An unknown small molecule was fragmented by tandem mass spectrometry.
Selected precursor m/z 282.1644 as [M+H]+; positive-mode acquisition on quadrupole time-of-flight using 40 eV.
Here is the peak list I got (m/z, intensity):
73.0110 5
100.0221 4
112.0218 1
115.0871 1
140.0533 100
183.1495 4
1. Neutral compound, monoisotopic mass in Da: 281.1562
2. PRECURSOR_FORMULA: C14H24N3OS+
3. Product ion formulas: 183.1495 C10H19N2O+, 140.0533 C7H10NS+, 100.0221 C4H6NS+
4. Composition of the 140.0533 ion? C7H10NS+
5. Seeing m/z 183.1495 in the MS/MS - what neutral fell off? C4H5NS
6. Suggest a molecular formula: C14H23N3OS
7. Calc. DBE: 5
8. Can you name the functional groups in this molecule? amide, secondary amine, thiazole
9. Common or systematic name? N-cyclopentyl-2-{[2-(5-methyl-1,3-thiazol-2-yl)propan-2-yl]amino}acetamide
10. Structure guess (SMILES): n1cc(C)sc1C(C)(C)NCC(=O)NC1CCCC1
